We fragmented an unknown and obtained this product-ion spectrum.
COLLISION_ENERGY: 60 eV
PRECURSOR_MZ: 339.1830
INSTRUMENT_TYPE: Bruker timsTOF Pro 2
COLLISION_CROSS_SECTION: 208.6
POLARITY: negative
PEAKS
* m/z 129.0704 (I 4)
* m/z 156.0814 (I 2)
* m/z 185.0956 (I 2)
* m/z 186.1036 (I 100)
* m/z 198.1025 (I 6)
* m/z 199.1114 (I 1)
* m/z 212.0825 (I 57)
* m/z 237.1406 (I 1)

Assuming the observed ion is [M-H]-, M is 339.1830 + 1.0073 = 340.1903 Da.
Elemental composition C19H24N4O2 (+1.0 ppm, RDBE 10), picked from 38 formulas within 10 ppm.
Diagnostic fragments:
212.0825 C12H10N3O-, loss of C7H13NO
198.1025 C12H12N3-, loss of C7H11NO2
186.1036 C11H12N3-, loss of C8H11NO2
Give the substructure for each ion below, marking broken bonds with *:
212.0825 *C(=O)Nc1cc(-c2cc(C)cc(C)c2)n[nH]1
186.1036 *Nc1cc(-c2cc(C)cc(C)c2)n[nH]1
Candidate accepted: CCC(=O)N1CCC(C(=O)Nc2cc(-c3cc(C)cc(C)c3)n[nH]2)C1, C19H24N4O2.
